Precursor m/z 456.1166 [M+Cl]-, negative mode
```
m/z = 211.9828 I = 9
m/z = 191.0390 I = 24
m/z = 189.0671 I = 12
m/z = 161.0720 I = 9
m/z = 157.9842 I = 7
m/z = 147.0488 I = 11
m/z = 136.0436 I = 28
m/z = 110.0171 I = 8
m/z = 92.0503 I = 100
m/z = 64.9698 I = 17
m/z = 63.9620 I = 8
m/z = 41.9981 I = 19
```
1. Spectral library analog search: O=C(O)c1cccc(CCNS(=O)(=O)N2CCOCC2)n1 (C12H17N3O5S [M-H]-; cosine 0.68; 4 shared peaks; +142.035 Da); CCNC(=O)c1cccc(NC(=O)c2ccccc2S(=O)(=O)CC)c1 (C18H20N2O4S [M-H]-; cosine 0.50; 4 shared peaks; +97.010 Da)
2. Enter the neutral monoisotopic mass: 421.1472
3. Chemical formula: C20H24FN3O4S
4. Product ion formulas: 136.0436 C4H10NO2S-; 92.0503 C6H6N-; 41.9981 CNO-
5. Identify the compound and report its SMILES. CCN(CC)S(=O)(=O)c1cc(C(=O)NC(C)C(=O)Nc2ccccc2)ccc1F
6. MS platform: Orbitrap ID-X
7. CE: 60% (normalized)
